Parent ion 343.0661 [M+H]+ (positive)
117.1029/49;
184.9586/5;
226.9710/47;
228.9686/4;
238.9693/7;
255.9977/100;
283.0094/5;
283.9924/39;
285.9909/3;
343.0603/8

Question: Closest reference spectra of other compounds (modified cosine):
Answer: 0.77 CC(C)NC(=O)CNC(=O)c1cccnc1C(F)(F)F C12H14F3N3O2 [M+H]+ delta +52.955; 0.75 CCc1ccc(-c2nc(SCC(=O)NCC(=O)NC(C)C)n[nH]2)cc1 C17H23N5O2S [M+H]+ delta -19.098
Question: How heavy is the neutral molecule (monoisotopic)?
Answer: 342.0579
Question: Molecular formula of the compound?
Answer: C14H19BrN2O3
Question: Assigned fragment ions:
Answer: 255.9977 C10H11BrNO2+; 226.9710 C9H8BrO2+; 117.1029 C5H13N2O+
Question: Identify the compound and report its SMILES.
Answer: CC(C)NC(=O)CNC(=O)CCOc1cccc(Br)c1
Question: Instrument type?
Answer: Bruker timsTOF Pro 2
Question: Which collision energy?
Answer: 20 eV
Question: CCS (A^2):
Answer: 239.4
